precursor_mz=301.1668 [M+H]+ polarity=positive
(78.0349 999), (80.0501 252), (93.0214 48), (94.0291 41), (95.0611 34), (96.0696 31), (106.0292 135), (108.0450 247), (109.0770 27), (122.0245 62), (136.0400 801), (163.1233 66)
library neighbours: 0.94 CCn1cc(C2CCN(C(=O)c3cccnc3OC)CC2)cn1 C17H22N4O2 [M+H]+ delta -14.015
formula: C16H20N4O2
smiles: COc1ncccc1C(=O)N1CCC(Cc2ncc[nH]2)CC1
instrument: Bruker timsTOF Pro 2
collision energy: 60 eV
ccs: 167.2
